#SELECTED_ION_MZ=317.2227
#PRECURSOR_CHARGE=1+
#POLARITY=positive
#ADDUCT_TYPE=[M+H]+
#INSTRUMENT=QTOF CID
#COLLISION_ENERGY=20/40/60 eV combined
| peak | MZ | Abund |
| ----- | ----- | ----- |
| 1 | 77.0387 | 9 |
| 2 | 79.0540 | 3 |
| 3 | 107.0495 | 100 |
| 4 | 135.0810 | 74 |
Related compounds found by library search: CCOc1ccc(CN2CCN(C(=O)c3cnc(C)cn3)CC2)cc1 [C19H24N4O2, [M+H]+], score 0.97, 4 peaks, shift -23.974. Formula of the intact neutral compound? C19H28N2O2. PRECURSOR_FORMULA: C19H29N2O2+. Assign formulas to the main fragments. 135.0810 C9H11O+; 107.0495 C7H7O+; 79.0540 C6H7+; 77.0387 C6H5+. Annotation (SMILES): CCOc1ccc(CNC2CCN(C(=O)C3CC3)CC2C)cc1.
